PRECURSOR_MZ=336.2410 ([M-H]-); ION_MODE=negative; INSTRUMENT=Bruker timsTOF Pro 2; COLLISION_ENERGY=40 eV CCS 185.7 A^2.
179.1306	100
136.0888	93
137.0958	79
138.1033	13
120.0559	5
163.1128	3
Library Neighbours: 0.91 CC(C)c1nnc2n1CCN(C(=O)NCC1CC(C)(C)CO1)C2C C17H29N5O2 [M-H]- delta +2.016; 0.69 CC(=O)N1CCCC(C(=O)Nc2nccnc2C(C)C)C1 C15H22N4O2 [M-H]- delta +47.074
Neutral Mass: 337.2478
Formula: C17H31N5O2
Fragments: 179.1306 C9H15N4-, 138.1033 C7H12N3-, 136.0888 C7H10N3-, 120.0559 C6H6N3-
Smiles: CCC(CC)(CNC(=O)N1CCn2c(C(C)C)nnc2C1C)OC
